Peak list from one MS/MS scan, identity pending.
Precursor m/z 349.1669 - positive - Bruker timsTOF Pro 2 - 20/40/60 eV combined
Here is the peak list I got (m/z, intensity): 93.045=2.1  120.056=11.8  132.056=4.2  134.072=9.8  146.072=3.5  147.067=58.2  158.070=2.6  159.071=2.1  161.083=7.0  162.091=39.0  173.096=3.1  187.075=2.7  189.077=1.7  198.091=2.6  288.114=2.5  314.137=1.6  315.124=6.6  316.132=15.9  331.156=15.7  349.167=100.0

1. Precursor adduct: [M+H]+
2. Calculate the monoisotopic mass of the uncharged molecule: 348.1586
3. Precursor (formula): C20H21N4O2+
4. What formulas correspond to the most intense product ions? 331.156 C20H19N4O+; 316.132 C19H16N4O+; 162.091 C10H12NO+; 147.067 C7H7N4+; 120.056 C6H6N3+
5. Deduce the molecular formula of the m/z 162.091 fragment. C10H12NO+
6. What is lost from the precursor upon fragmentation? H2O (water) to 331.156
7. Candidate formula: C20H20N4O2
8. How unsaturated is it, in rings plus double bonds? 13
9. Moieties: amide; benzene ring; pyridine; furan; imidazole
10. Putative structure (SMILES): Cc1ccc(C)c2c(C)c(C(=O)NCc3nc4ccncc4n3C)oc12
11. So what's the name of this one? 3,4,7-trimethyl-N-({3-methyl-3H-imidazo[4,5-c]pyridin-2-yl}methyl)-1-benzofuran-2-carboxamide
